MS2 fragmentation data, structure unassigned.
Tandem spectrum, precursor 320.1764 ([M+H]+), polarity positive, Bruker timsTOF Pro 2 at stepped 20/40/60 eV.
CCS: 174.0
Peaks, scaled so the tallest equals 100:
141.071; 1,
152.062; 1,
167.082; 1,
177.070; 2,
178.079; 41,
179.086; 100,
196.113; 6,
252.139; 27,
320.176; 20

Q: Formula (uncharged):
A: C20H21N3O
Q: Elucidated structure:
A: N(Cc1ccccc1-c1ccc(Cn2ccnc2)cc1)C(=O)CC
